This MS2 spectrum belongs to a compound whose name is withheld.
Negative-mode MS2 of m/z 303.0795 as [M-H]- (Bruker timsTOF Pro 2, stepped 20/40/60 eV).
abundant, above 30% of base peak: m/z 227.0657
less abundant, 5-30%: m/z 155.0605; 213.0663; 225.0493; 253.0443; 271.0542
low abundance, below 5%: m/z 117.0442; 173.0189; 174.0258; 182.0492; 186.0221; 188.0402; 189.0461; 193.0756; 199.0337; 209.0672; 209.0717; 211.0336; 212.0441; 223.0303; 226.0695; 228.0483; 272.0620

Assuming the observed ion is [M-H]-, M is 303.0795 + 1.0073 = 304.0868 Da.
10 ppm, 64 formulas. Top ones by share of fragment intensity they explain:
C8H19ClFN4O3P +0.1 ppm, 97%
C8H13FN8O2S +0.5 ppm, 97%
C9H17N6O2PS -1.2 ppm, 97%
C11H18ClN4O2P +3.9 ppm, 94%
C15H16N2O3S -4.6 ppm, 97%
Candidate C15H16N2O3S preferred (-4.6 ppm, RDBE 9); candidates such as C8H13FN8O2S achieve the same coverage only with more heteroatom kinds.
Annotated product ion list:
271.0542 C14H11N2O2S-, loss of methanol (CH4O)
253.0443 C14H9N2OS-, loss of CH6O2
228.0483 C13H10NOS-, loss of C2H5NO2
227.0657 C13H11N2S-, loss of C2H4O3
225.0493 C13H9N2S-, loss of C2H6O3
117.0442 C7H5N2-, loss of C8H10O3S
Suggested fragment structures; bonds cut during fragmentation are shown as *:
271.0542 *C(=O)CCC(=O)Nc1cccnc1-c1csc(C)c1
Verdict: COC(=O)CCC(=O)Nc1cccnc1-c1csc(C)c1 (formula C15H16N2O3S).
